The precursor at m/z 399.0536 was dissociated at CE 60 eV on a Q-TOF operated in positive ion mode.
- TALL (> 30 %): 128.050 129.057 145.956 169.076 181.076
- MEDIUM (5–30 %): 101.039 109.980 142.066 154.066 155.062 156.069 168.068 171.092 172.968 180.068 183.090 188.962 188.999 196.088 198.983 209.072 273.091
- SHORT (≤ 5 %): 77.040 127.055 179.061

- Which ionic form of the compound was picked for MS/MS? [M+H]+
- Write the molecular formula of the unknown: C18H12Cl2N6O
- Annotation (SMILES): Cc1c(C(=O)Nc2cc(Cl)c(Cl)cn2)nnn1-c1cccc2cccnc12
